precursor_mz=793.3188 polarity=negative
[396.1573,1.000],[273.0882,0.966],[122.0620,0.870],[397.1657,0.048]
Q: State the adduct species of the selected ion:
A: [2M-H]-
Q: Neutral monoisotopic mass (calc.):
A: 397.1638
Q: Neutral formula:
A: C21H23N3O5
Q: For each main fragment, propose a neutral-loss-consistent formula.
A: 396.1573 C21H22N3O5-, 273.0882 C14H13N2O4-, 122.0620 C7H8NO-
Q: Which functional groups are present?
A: carboxylic acid; amide; benzene ring; piperidine
Q: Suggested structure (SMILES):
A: O=C(Nc1ccc(C(=O)N2CCC(C(=O)O)CC2)cc1)c1noc2c1CCCC2
Q: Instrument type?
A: Bruker timsTOF Pro 2
Q: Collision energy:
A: 40 eV
Q: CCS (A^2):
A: 288.1
